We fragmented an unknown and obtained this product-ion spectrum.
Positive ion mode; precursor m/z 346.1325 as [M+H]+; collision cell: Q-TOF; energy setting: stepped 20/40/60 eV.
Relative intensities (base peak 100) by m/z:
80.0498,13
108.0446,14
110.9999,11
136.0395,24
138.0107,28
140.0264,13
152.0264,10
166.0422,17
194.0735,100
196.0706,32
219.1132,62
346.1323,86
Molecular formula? C18H20ClN3O2
Canonical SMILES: Cn1ccc(C(=O)NC2CCCN(c3ccccc3Cl)C2)cc1=O
Substance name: N-[1-(2-chlorophenyl)piperidin-3-yl]-1-methyl-2-oxo-1,2-dihydropyridine-4-carboxamide
